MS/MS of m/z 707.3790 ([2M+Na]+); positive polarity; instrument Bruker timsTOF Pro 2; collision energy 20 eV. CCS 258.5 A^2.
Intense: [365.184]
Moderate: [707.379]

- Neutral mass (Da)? 342.1943
- Based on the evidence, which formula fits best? C20H26N2O3
- Fragmentation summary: 365.184 C20H26N2NaO3+
